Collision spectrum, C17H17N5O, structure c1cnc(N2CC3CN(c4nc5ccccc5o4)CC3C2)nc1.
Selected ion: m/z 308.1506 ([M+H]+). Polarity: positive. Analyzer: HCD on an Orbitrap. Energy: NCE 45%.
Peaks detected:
- 120.0443, 100
- 44.0495, 89
- 146.0712, 87
- 122.0711, 70
- 308.1507, 57
- 160.0869, 26
- 108.0555, 25
- 147.0552, 25
- 174.1026, 21
- 161.0709, 9
- 96.0555, 8
- 158.0713, 6
